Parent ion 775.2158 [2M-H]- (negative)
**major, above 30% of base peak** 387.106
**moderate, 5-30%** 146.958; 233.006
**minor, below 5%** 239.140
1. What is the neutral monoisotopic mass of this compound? 388.1127
2. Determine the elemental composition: C16H24N2O5S2
3. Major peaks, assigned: 387.106 C16H23N2O5S2-, 239.140 C12H19N2O3-, 233.006 C7H9N2O3S2-, 146.958 C4H3O2S2-
4. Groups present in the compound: carboxylic acid, amide, sulfonamide, thiophene
5. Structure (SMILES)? c1(S(=O)(=O)NC(C)C(=O)NC2CCCCCCC2C(=O)O)cccs1
6. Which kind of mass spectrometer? Bruker timsTOF Pro 2
7. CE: 20/40/60 eV combined
8. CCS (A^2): 256.2
